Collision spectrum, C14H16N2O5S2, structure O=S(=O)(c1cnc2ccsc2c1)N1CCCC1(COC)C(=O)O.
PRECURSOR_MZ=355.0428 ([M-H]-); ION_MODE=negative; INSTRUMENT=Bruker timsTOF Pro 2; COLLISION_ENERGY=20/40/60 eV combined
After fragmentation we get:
high (> 30 %):
134.0071; 197.9686
mid (5–30 %):
215.0642; 279.0262; 355.0420
Collision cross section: 175.2
